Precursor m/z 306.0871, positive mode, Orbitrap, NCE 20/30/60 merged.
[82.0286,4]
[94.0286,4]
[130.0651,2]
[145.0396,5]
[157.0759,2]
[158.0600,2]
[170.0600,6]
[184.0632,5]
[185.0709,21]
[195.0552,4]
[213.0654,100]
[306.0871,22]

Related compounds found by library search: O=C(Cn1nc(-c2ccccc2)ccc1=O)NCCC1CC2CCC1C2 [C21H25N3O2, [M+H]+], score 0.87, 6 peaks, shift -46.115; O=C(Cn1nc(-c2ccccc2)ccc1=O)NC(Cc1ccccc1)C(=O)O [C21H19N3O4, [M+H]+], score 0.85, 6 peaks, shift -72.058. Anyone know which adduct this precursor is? [M+H]+. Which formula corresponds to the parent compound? C17H11N3O3. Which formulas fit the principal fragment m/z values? 213.0654 C12H9N2O2+, 195.0552 C12H7N2O+, 185.0709 C11H9N2O+, 184.0632 C11H8N2O+, 145.0396 C8H5N2O+, 94.0286 C5H4NO+. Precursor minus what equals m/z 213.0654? C5H3NO. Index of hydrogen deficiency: 14. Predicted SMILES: O=c1c2ccccc2nc(-c2ccco2)n1N=Cc1ccco1.
